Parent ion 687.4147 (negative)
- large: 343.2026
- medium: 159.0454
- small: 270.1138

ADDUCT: [2M-H]-
FORMULA: C20H28N2O3
PRECURSOR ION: C40H55N4O6-
GROUPS: amide, phenol, benzene ring, piperidine
SMILES: CC(C)N(C)C(=O)C1CCN(C(=O)C2CCc3cccc(O)c32)CC1
INSTRUMENT: Bruker timsTOF Pro 2
COLLISION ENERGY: 20/40/60 eV combined
CCS: 255.1
